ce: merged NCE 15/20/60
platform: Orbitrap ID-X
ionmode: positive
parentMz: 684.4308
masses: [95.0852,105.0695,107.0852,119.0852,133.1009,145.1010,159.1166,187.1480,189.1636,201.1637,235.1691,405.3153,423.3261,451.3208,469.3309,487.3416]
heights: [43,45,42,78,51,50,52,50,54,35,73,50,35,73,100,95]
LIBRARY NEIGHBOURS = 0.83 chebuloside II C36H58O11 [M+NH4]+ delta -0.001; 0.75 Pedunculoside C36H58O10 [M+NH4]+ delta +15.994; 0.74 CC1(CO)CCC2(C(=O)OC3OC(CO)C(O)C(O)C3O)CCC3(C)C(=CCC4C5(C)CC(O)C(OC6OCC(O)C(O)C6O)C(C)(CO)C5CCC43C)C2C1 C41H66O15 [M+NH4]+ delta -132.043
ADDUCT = [M+NH4]+
FORMULA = C36H58O11
NP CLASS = Terpenoids / Triterpenoids / Oleanane triterpenoids
SMILES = C12C(O)CC3(C)C(CC=C4C5CC(C)(C)CCC5(C(=O)O)CCC43C)C1(C)CC(O)C(OC1OC(CO)C(O)C(O)C1O)C2(C)CO
NAME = 3-(Hexopyranosyloxy)-2,6,23-trihydroxyolean-12-en-28-oic acid
REPORTED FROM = Planchonella obovata, Madhuca longifolia
